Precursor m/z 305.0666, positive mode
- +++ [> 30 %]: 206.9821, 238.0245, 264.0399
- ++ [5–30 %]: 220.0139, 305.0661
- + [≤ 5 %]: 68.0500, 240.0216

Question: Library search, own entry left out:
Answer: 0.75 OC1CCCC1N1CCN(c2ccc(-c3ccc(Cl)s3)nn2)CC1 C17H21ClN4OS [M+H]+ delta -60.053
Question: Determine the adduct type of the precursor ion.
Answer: [M+H]+
Question: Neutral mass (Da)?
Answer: 304.0590
Question: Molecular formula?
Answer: C13H12ClF3N2O
Question: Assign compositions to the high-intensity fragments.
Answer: 264.0399 C11H10ClF3NO+; 238.0245 C9H8ClF3NO+; 220.0139 C9H6ClF3N+; 206.9821 C8H3ClF3O+; 68.0500 C4H6N+
Question: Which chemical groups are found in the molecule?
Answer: amide; nitrile; benzene ring; trifluoromethyl; aryl chloride
Question: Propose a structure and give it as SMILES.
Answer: C(F)(F)(F)c1cc(Cl)cc(C(=O)N(C)C(C)CC#N)c1
Question: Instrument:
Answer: Bruker timsTOF Pro 2
Question: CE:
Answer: 20 eV
Question: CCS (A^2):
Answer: 166.2
